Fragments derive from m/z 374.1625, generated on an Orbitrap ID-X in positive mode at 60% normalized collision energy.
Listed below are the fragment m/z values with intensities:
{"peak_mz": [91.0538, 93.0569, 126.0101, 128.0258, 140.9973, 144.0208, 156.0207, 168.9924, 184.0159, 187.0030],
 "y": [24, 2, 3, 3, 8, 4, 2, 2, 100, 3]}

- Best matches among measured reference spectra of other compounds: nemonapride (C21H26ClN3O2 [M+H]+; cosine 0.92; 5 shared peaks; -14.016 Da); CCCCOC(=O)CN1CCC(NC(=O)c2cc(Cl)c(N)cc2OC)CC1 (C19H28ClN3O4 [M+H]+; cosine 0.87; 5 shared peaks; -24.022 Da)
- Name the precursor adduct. [M+H]+
- Assigned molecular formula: C20H24ClN3O2
- Annotated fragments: 184.0159 C8H7ClNO2+, 144.0208 C6H7ClNO+, 91.0538 C7H7+
- Is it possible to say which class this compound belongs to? Benzylpiperidines
- Which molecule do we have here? Clebopride
- Connectivity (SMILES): COc1cc(N)c(Cl)cc1C(=O)NC1CCN(Cc2ccccc2)CC1
